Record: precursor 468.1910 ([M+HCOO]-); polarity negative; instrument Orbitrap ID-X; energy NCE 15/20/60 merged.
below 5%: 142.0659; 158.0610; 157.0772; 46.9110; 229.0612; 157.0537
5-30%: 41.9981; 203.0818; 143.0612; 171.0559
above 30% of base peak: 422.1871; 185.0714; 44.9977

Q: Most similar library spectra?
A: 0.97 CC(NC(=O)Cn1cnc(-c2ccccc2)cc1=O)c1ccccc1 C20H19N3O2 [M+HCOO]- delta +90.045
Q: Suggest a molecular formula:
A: C27H25N3O2
Q: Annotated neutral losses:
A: CH2O2 (formic acid from the adduct) to 422.1871
Q: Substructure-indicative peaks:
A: 41.9981 = cyanate
Q: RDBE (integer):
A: 17
Q: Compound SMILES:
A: O=C(Cn1cnc(-c2ccccc2)cc1=O)NCCC(c1ccccc1)c1ccccc1
